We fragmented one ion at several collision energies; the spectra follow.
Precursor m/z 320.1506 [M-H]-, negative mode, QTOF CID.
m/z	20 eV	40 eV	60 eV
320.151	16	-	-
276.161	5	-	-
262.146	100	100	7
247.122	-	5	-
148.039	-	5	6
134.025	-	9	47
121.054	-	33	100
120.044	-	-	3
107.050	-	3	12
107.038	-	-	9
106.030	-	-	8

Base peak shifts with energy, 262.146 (C15H20NO3-) first, then 121.054 (C7H7NO-) at the top of the ramp.
Fragments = 262.146 C15H20NO3-, 134.025 C7H4NO2-, 121.054 C7H7NO-, 107.050 C7H7O-
Formula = C17H23NO5
Smiles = Cc1cc(OCC(=O)O)ccc1NC(=O)C(C)C1CCOCC1
